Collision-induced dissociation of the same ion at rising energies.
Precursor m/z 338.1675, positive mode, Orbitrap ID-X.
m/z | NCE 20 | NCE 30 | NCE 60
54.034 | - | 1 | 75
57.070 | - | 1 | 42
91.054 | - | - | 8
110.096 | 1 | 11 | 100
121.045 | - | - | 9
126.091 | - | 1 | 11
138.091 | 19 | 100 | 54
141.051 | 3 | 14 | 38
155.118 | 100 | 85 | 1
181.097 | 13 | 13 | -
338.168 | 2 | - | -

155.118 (C8H15N2O+) is most intense at low collision energy but is overtaken by 110.096 (C7H12N+) at high collision energy.
1. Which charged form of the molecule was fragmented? [M+H]+
2. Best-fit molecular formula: C17H21F2N3O2
3. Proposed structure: CC(NC(=O)NCc1nc(C(C)(C)C)co1)c1cccc(F)c1F
